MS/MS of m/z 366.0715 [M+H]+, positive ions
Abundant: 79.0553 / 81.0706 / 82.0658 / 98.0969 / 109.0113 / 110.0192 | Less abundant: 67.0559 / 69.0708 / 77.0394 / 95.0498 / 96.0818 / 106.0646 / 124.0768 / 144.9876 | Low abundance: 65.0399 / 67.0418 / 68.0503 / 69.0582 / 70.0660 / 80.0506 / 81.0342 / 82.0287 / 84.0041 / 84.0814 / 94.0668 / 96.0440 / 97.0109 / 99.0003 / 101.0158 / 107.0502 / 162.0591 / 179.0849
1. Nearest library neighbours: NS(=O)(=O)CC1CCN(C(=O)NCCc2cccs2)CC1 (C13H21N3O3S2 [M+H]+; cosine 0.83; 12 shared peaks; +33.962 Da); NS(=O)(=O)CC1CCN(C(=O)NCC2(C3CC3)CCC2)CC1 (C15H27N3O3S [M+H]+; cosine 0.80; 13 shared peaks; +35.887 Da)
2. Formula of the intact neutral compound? C13H20ClN3O3S2
3. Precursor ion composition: C13H21ClN3O3S2+
4. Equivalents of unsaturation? 5
5. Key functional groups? sulfonamide; urea; piperidine; thiophene; aryl chloride
6. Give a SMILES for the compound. C(Cc1ccc(Cl)s1)NC(=O)N1CCC(CS(N)(=O)=O)CC1
7. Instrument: Bruker timsTOF Pro 2
8. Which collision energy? 60 eV
9. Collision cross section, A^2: 177.3
